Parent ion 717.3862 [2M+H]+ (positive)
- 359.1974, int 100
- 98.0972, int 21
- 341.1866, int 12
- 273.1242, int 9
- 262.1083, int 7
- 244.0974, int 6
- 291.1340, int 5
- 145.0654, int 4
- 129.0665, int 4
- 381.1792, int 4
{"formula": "C20H26N2O4", "fragments": "359.1974 C20H27N2O4+; 341.1866 C20H25N2O3+; 291.1340 C15H19N2O4+; 273.1242 C15H17N2O3+; 262.1083 C14H16NO4+; 244.0974 C14H14NO3+; 145.0654 C10H9O+; 98.0972 C6H12N+", "name": "2-benzyl-3-[(1-cyclopentyl-5-oxopyrrolidin-3-yl)formamido]propanoic acid", "smiles": "O=C(O)C(CNC(=O)C1CC(=O)N(C2CCCC2)C1)Cc1ccccc1", "instrument": "Bruker timsTOF Pro 2", "collision_energy": "40 eV", "ccs": "260.1"}
